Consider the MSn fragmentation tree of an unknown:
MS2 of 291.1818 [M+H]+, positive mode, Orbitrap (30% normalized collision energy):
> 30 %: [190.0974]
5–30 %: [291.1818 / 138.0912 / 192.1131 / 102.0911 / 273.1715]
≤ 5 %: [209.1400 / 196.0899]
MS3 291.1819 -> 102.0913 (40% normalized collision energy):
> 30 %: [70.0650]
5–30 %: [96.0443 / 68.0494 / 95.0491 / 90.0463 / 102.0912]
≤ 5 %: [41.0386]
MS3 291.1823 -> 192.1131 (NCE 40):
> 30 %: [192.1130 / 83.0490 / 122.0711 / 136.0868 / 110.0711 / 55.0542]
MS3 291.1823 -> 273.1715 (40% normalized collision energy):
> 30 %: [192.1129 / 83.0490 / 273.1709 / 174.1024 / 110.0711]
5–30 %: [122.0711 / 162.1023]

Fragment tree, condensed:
C15H23N4O2+ -(C10H11N3O)-> C5H12NO+
C15H23N4O2+ -(C5H9NO)-> C10H14N3O+
C15H23N4O2+ -(H2O)-> C15H21N4O+
{"formula": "C15H22N4O2", "name": "(3S)-3-methoxy-N-[1-(pyridin-2-yl)pyrrolidin-3-yl]pyrrolidine-1-carboxamide", "smiles": "COC1CCN(C(=O)NC2CCN(c3ccccn3)C2)C1"}
